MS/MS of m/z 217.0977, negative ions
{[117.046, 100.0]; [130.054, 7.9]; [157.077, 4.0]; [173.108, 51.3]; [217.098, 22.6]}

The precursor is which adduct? [M-H]-
Neutral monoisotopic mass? 218.1055
Candidate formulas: C7H15ClN6 (+1.4 ppm), C12H14N2O2 (-2.5 ppm), C7H14F4N2O (+3.4 ppm)
Based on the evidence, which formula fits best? C12H14N2O2
Fragment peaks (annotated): 173.108 C11H13N2-; 130.054 C8H6N2-; 117.046 C7H5N2-
What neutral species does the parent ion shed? CO2 (carbon dioxide) to 173.108
What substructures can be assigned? carboxylic acid; benzene ring; imidazole
What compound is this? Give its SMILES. CC(C)C(C(=O)O)n1cnc2ccccc21
MS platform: Orbitrap ID-X
CE: 20% (normalized)
